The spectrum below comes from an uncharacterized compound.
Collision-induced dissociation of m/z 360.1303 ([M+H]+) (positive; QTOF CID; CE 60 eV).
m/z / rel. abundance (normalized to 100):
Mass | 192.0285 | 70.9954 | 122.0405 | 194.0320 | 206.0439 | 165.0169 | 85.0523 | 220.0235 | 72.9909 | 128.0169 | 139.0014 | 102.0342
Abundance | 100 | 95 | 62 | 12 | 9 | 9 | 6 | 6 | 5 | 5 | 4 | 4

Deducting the [M+H]+ adduct from the precursor gives 360.1303 - 1.0073 = 359.1230 Da.
Formula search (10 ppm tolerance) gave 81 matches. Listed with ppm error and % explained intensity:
C15H23FN3O2PS -0.7 ppm, 98%
C14H19F2N5O2S +0.8 ppm, 100%
C16H23ClFN3OS -1.2 ppm, 97%
C17H18FN5OS +3.9 ppm, 98%
C10H26N5O3PS2 +4.3 ppm, 95%
The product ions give C17H18FN5OS and C14H19F2N5O2S the same support; formula: C17H18FN5OS (+3.9 ppm, RDBE 11).
Reading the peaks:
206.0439 C11H9FNS+, loss of C6H10N4O
192.0285 C10H7FNS+, loss of C7H12N4O
Cleaved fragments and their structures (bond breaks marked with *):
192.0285 *Cc1csc(-c2ccccc2F)n1
Match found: C17H18FN5OS / Cn1ncnc1C1COCCN1Cc1csc(-c2ccccc2F)n1
